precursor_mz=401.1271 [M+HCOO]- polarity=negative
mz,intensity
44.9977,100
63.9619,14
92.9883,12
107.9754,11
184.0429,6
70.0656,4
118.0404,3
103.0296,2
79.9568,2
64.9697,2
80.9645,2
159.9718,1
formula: C18H20N4O2S
smiles: CN(C1CCN(c2ccc(C#N)nc2)C1)S(=O)(=O)Cc1ccccc1
name: N-[1-(6-cyanopyridin-3-yl)pyrrolidin-3-yl]-N-methyl-1-phenylmethanesulfonamide
instrument: Orbitrap ID-X
collision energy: 60% (normalized)
